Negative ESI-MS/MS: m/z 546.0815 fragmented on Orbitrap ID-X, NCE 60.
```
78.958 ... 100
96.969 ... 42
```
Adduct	[M-H]-
Neutral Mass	547.0891
Candidate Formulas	C23H20F2N5O5PS (-0.6 ppm), C27H22ClN5O2S2 (-2.9 ppm), C19H23ClN5O10P (+3.1 ppm); 329 CHNOPSFCl formulas within 5 ppm
Formula	C23H20F2N5O5PS
Diagnostic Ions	96.969 = dihydrogen phosphate, 78.958 = metaphosphate
Name	Fosravuconazole
Smiles	CC(c1nc(-c2ccc(C#N)cc2)cs1)C(Cn1cncn1)(OCOP(=O)(O)O)c1ccc(F)cc1F
